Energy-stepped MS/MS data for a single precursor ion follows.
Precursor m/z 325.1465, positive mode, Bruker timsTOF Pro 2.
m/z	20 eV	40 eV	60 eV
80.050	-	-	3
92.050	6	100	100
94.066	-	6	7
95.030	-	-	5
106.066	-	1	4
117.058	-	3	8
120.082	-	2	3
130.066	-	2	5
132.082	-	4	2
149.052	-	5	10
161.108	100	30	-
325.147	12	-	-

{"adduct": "[M+H]+", "fragments": "92.050 C6H6N+", "formula": "C18H17FN4O", "smiles": "Fc1ccc(-c2noc(CN(Cc3cccnc3)C3CC3)n2)cc1"}
